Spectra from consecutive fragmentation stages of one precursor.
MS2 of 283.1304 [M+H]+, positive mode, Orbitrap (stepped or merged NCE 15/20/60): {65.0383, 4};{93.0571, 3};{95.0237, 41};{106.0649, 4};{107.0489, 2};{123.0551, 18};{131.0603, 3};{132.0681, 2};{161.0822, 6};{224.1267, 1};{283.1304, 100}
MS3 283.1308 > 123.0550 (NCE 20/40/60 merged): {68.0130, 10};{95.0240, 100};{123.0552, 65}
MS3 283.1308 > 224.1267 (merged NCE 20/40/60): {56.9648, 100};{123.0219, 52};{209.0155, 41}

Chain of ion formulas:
C14H15N6O+ -(C8H8N4)-> C6H7N2O+
Question: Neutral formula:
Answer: C14H14N6O
Question: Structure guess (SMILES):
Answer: CCn1cc(C(=O)Nc2ccc(-n3ccnn3)cc2)cn1
